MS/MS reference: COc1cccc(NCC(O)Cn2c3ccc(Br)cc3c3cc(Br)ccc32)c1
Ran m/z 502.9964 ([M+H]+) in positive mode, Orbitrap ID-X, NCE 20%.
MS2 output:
- Abundant (30-100%): 162.0915,136.0757,152.0706,502.9966,165.0787,166.0865
- Less abundant (5-30%): 258.9996,335.9025,180.1022,424.0789,124.0757,244.9838,301.0106,257.9919,284.0079
- Low abundance (0-5%): 263.0800,148.0758,379.9306,108.0807
